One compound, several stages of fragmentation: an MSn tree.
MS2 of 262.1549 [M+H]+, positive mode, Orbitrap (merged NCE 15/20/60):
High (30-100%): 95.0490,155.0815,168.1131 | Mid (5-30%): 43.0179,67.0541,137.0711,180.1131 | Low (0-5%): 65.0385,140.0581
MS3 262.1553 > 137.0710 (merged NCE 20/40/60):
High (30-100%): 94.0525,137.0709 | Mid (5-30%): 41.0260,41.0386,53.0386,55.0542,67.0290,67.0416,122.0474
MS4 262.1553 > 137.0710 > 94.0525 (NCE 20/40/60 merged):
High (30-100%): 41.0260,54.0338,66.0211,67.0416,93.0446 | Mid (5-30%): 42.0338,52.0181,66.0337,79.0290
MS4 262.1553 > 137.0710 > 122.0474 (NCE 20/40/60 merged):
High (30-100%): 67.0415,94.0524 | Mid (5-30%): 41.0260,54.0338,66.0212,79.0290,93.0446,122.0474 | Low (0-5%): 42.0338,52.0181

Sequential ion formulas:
C14H20N3O2+ -(C7H11NO)-> C7H9N2O+ -(C2H3O)-> C5H6N2+
C14H20N3O2+ -(C7H11NO)-> C7H9N2O+ -(CH3)-> C6H6N2O+
Which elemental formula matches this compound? C14H19N3O2. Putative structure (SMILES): Cc1ccc(CN(C)C(=O)c2cc(C(C)C)[nH]n2)o1.
